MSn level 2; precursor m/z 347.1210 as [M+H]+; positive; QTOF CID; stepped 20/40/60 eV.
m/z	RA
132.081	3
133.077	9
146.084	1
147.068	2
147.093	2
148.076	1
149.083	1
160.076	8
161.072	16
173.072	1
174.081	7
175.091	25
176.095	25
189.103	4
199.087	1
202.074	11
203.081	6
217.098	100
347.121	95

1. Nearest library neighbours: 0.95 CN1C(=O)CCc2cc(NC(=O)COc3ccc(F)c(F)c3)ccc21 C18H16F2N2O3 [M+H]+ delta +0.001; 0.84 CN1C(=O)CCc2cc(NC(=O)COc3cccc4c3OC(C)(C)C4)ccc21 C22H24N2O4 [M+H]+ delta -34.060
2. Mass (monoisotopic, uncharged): 346.1129
3. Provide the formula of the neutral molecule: C18H16F2N2O3
4. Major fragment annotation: 203.081 C11H11N2O2+; 202.074 C11H10N2O2+; 189.103 C11H13N2O+; 176.095 C10H12N2O+; 160.076 C10H10NO+
5. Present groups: amide, lactam, benzene ring, aryl fluoride
6. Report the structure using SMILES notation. CN1C(=O)CCc2cc(NC(=O)COc3ccc(F)cc3F)ccc21
7. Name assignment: 2-(2,4-difluorophenoxy)-N-(1-methyl-2-oxo-1,2,3,4-tetrahydroquinolin-6-yl)acetamide
